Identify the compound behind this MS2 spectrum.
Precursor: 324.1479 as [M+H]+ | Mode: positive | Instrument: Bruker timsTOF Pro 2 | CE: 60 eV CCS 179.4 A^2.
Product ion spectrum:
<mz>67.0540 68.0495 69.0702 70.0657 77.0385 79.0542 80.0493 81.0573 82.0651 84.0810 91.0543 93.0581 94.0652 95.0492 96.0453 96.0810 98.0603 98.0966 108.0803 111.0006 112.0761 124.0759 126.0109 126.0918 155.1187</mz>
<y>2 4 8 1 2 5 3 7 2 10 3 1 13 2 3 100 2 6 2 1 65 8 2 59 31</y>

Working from [M+H]+: M = 324.1479 - 1.0073 = 323.1406 Da.
Taking C16H22ClN3O2 from the 35 candidates at 10 ppm (+1.8 ppm error, RDBE 7).
Main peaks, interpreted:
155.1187 C8H15N2O+, loss of C8H8ClNO
126.0918 C7H12NO+, loss of C9H11ClN2O
124.0759 C7H10NO+, loss of C9H13ClN2O
112.0761 C6H10NO+, loss of C10H13ClN2O
96.0810 C6H10N+, loss of C10H13ClN2O2
94.0652 C6H8N+, loss of C10H15ClN2O2
84.0810 C5H10N+, loss of C11H13ClN2O2; tetrahydropyridinium (piperidine type)
81.0573 C5H7N+, loss of C11H16ClN2O2
69.0702 C5H9+, loss of C11H14ClN3O2
The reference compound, CNC(=O)C1CCN(CCC(=O)Nc2cccc(Cl)c2)CC1, has the formula C16H22ClN3O2.
